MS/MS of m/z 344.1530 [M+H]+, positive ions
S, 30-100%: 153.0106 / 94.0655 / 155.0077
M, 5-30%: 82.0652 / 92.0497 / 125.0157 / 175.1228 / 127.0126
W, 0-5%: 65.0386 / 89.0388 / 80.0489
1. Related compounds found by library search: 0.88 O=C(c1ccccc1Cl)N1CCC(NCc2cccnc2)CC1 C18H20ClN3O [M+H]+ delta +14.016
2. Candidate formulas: C19H22ClN3O (+1.7 ppm), C13H23F2NO7 (+4.3 ppm), C9H22FN7O4S (+5.6 ppm), C12H27ClN3O4P (+8.6 ppm); 48 CHNOPSFCl formulas within 10 ppm
3. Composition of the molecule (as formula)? C19H22ClN3O
4. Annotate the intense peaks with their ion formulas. 153.0106 C8H6ClO+; 125.0157 C7H6Cl+; 94.0655 C6H8N+; 92.0497 C6H6N+; 82.0652 C5H8N+
5. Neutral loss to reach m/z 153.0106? C11H17N3
6. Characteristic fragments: 125.0157 = chlorobenzyl
7. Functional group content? amide, tertiary amine, benzene ring, pyridine, piperidine, aryl chloride
8. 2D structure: Cc1cc(Cl)ccc1C(=O)NC1CCN(Cc2cccnc2)CC1
9. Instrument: Bruker timsTOF Pro 2
10. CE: 40 eV
11. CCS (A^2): 183.8
